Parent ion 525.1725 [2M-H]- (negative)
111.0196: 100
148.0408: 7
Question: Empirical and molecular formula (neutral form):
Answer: C12H13N3O4
Question: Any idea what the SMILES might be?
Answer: Cc1ccc(C(=O)NCCn2cnc(C(=O)O)c2)o1
Question: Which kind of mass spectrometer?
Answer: Bruker timsTOF Pro 2
Question: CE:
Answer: 60 eV
Question: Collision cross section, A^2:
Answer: 222.2
